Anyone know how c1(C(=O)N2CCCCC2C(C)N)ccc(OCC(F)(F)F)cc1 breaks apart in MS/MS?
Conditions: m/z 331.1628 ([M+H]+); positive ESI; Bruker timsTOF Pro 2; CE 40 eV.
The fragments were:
95.0864 16
111.0248 2
112.1128 16
175.0372 3
203.0322 100
314.1379 15
